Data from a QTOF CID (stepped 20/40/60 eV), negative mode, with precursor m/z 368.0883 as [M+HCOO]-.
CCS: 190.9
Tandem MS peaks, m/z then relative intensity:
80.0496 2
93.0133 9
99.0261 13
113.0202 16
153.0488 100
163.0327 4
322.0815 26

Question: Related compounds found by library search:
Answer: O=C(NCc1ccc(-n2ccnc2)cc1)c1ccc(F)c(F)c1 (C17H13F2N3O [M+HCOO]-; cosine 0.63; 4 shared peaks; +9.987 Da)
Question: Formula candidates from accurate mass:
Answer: C15H15F2N3OS (-0.9 ppm), C7H17ClF3N7S (-1.8 ppm), C18H14FN3S (+2.6 ppm), C10H10F5N7 (-5.2 ppm), C15H18NO5P (-6.7 ppm); 65 CHNOPSFCl formulas within 10 ppm
Question: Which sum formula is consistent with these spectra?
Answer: C15H15F2N3OS
Question: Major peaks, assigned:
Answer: 322.0815 C15H14F2N3OS-, 153.0488 C7H9N2S-, 113.0202 C6H3F2-
Question: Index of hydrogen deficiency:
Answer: 9
Question: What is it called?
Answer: 3-[(2-cyclopropyl-1,3-thiazol-4-yl)methyl]-1-[(2,5-difluorophenyl)methyl]urea
Question: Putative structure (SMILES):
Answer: O=C(NCc1csc(C2CC2)n1)NCc1cc(F)ccc1F
